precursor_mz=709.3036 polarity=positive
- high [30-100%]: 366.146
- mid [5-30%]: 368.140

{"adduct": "[2M+Na]+", "neutral_mass": "343.1566", "formula": "C15H25N3O4S", "fragments": "366.146 C15H25N3NaO4S+", "instrument": "Bruker timsTOF Pro 2", "collision_energy": "20/40/60 eV combined", "ccs": "259.4"}
